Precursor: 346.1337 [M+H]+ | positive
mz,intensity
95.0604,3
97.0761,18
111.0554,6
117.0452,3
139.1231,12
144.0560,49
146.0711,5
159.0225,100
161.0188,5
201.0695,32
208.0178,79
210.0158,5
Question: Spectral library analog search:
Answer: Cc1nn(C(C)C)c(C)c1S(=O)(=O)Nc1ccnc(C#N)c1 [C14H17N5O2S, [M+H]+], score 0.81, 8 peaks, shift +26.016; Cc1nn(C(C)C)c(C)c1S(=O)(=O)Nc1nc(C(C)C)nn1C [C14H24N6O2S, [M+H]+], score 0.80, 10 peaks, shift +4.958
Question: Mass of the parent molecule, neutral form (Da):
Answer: 345.1259
Question: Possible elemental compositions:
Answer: C11H22F3N5S2 (-1.3 ppm), C16H19N5O2S (+1.4 ppm), C11H23NO11 (-2.0 ppm), C23H20ClN (-5.8 ppm), C14H18F3N5S (+8.5 ppm); 66 CHNOPSFCl formulas within 10 ppm
Question: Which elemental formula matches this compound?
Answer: C16H19N5O2S
Question: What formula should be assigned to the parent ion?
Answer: C16H20N5O2S+
Question: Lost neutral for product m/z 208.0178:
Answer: C8H14N2
Question: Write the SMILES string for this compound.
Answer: Cc1nn(C(C)C)c(C)c1S(=O)(=O)Nc1ccnc2cccnc12
Question: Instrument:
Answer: Bruker timsTOF Pro 2
Question: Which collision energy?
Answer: 40 eV
Question: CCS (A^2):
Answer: 184.1
